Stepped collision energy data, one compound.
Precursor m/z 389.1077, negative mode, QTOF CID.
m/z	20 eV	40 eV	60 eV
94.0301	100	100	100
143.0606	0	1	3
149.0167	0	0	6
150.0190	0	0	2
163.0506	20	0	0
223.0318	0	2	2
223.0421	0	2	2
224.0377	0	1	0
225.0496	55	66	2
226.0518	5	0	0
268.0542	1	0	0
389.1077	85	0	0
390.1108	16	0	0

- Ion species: [M-H]-
- Empirical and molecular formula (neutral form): C21H18N4O2S
- Library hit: N-[2-(2-oxo-1,2-dihydropyridin-1-yl)ethyl]-1-phenyl-3-(thiophen-2-yl)-1H-pyrazole-4-carboxamide
- Which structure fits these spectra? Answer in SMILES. n1(-c2ccccc2)cc(C(=O)NCCn2ccccc2=O)c(-c2cccs2)n1
